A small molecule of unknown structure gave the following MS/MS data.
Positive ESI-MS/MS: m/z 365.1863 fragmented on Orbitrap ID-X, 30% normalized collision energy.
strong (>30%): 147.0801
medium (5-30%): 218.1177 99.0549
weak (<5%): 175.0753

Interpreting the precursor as [M+H]+ gives M = 365.1863 - 1.0073, i.e. 364.1790 Da.
Mass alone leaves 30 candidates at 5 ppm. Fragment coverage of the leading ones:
C22H24N2O3 +0.9 ppm, 100%
C15H24N8OS -1.0 ppm, 100%
C19H25FN2O4 -2.2 ppm, 100%
C17H25ClN6O +3.3 ppm, 100%
Coverage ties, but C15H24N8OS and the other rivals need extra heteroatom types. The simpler C22H24N2O3 is right (+0.9 ppm; RDBE 12).
Given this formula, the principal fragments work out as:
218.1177 C13H16NO2+, loss of C9H9NO
147.0801 C10H11O+, loss of C12H14N2O2
99.0549 C4H7N2O+, loss of C18H18O2
Identified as COc1ccc2c(c1)C(C(=O)N1CCNC(=O)C1c1ccccc1C)CC2 (molecular formula C22H24N2O3).
